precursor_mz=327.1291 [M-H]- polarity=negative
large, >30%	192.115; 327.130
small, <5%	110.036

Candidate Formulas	C17H20N4OS (+1.8 ppm), C15H22FN2O3P (+3.6 ppm), C16H25ClN2OS (-3.8 ppm), C17H17FN4O2 (+8.6 ppm), C15H30Cl2OS (-9.3 ppm); 49 CHNOPSFCl formulas within 10 ppm
Formula	C17H20N4OS
Smiles	c1cccc(-c2nsc(NC(=O)N3CC4CCCCC4C3)n2)c1
Instrument	Bruker timsTOF Pro 2
Collision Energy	20/40/60 eV combined
Ccs	188.0
